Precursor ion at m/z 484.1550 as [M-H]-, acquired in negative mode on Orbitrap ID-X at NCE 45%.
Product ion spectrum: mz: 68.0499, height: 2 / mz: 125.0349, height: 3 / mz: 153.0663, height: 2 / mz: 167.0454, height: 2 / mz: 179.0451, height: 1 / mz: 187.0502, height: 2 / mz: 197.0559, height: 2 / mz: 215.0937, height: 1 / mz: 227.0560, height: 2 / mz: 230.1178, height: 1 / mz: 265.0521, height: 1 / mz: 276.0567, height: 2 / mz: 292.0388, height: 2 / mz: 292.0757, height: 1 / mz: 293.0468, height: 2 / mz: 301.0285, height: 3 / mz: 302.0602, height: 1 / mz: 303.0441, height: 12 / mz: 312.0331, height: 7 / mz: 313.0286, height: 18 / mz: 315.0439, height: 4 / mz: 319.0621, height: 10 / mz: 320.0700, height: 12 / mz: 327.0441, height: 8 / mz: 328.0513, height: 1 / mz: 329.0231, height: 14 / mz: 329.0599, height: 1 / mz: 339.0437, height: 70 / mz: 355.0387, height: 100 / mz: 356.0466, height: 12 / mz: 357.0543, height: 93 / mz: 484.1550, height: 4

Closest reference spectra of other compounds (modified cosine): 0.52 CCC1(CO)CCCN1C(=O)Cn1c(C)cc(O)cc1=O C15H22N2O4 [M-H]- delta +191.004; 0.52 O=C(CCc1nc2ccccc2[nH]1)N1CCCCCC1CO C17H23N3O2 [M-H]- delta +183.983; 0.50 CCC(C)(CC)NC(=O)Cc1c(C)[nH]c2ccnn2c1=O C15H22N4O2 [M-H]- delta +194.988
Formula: C24H25ClFN5O3
Interpreted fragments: 303.0441 C17H8ClN4-; 301.0285 C17H6ClN4-
Unsaturation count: 14
Based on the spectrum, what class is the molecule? Diazanaphthalenes / Benzodiazines
Structure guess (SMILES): C=CC(=O)Nc1cc2c(Nc3ccc(F)c(Cl)c3)ncnc2cc1OCCCN1CCOCC1
Compound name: Canertinib
